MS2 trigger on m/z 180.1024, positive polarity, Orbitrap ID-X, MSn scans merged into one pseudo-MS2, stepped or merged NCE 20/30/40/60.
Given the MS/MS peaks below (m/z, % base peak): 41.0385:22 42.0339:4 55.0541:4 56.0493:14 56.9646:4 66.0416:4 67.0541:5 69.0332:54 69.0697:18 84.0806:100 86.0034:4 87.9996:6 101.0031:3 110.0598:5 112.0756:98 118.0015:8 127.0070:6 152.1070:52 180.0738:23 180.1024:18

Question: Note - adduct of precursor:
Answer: [M+H-H2O]+
Question: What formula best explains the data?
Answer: C10H15NO3
Question: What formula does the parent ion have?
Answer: C10H14NO2+
Question: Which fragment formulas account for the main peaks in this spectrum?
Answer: 152.1070 C9H14NO+; 112.0756 C6H10NO+; 84.0806 C5H10N+; 69.0697 C5H9+; 69.0332 C4H5O+; 67.0541 C5H7+; 56.0493 C3H6N+; 41.0385 C3H5+
Question: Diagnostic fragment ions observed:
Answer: 84.0806 = tetrahydropyridinium (piperidine type)
Question: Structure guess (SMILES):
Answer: O=C(O)C1CCCN(C(=O)C2CC2)C1
